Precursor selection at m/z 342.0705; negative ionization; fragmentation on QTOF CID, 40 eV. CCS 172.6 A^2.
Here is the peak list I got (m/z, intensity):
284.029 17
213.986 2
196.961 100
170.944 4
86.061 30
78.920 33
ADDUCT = [M-H]-
FORMULA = C15H22BrNO3
FRAGMENTS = 284.029 C12H15BrNO2-; 196.961 C8H6BrO-; 170.944 C6H4BrO-; 86.061 C4H8NO-; 78.920 Br-
DIAGNOSTIC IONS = 78.920 = bromide
RDBE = 5
SMILES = CC(C)C(=O)NC(C)c1ccc(Br)cc1OCCCO
